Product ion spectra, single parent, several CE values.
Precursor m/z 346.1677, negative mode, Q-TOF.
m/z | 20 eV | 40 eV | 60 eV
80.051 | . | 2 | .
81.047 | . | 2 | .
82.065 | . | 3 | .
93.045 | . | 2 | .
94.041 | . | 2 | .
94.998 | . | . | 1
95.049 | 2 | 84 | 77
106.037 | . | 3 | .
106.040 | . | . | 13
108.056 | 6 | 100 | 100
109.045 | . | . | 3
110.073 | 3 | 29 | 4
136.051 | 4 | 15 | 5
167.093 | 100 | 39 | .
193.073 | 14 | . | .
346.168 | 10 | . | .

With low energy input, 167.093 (C7H11N4O-) is the prominent product ion; with high energy input, 108.056 (C5H6N3-) is.
Fragmented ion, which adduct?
[M-H]-
Which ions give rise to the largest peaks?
193.073 C8H9N4O2-; 167.093 C7H11N4O-; 136.051 C6H6N3O-; 110.073 C5H8N3-; 108.056 C5H6N3-; 106.040 C5H4N3-
Molecular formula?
C17H22FN5O2
Proposed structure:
n1(CC(=O)NC)nc(NC(=O)NC(C)c2ccc(C)c(F)c2)cc1C
